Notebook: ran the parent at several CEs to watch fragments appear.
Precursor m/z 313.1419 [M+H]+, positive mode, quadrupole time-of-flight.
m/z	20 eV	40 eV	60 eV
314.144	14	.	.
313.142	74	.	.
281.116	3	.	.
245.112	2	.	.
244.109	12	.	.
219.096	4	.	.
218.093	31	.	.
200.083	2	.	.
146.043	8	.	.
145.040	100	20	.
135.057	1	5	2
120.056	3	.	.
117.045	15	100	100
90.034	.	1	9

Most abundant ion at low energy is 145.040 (C8H5N2O+); at high energy it is 117.045 (C7H5N2+).
Fragments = 244.109 C13H14N3O2+, 218.093 C11H12N3O2+, 145.040 C8H5N2O+, 117.045 C7H5N2+
Formula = C15H16N6O2
Smiles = COC1CC(c2ncn[nH]2)N(C(=O)c2ccc3cc[nH]c3n2)C1
